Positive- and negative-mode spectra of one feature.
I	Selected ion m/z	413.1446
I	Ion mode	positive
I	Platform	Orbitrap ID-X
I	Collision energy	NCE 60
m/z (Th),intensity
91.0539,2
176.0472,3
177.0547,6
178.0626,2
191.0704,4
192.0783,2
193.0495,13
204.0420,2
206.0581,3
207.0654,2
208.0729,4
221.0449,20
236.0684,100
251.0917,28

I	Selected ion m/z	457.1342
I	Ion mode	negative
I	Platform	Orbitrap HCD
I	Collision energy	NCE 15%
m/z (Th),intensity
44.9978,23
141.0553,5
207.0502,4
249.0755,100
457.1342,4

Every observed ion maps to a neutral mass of 412.1373 from 413.1446 as [M+H]+; 412.1360 from 457.1342 as [M+HCOO]-.
Formula	C19H24O10
Fragments	from the [M+H]+ precursor, 251.0917 C13H15O5+, 236.0684 C12H12O5+, 208.0729 C11H12O4+, 191.0704 C11H11O3+
Smiles	COc1cc(C)c2c(OC)c(C)c(=O)oc2c1OC1OC(CO)C(O)C(O)C1O
